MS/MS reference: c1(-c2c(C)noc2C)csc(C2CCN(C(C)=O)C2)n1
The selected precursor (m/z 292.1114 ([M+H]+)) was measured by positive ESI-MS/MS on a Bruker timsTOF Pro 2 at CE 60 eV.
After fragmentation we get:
strong [30-100%]	191.028 [C9H7N2OS+]
medium [5-30%]	70.996,85.011,97.012,110.007 [C5H4NS+],111.015 [C5H5NS+],112.023 [C5H6NS+],113.007,124.023 [C6H6NS+],126.038 [C6H8NS+],138.038 [C7H8NS+],151.034 [C7H7N2S+],152.017 [C7H6NOS+],152.054,163.033 [C8H7N2S+],164.041 [C8H8N2S+],179.065 [C9H11N2S+],206.051 [C10H10N2OS+],221.075 [C11H13N2OS+]
weak [0-5%]	177.049 [C9H9N2S+]
CCS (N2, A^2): 163.4
